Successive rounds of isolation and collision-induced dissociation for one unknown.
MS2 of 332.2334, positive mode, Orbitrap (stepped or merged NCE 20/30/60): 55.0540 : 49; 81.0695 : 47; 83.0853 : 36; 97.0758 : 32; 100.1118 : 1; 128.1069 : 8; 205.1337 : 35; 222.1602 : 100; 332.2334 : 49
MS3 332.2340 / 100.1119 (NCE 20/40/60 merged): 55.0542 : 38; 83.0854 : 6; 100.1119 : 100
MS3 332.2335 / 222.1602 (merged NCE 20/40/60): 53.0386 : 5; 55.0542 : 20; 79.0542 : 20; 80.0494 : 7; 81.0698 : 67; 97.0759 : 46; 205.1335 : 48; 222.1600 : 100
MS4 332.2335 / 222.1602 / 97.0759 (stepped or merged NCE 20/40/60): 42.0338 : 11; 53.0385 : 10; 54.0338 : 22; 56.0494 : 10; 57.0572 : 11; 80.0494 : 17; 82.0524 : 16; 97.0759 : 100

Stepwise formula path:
C19H30N3O2+, minus C13H16N2O2 gives C6H14N+
C19H30N3O2+, minus C7H10O gives C12H20N3O+, minus C7H11NO gives C5H9N2+
Which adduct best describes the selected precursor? [M+H]+
Chemical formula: C19H29N3O2
Resolved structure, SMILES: C1CC(c2nc(CC3CC3)no2)CCC1NC(=O)CC1CCCC1
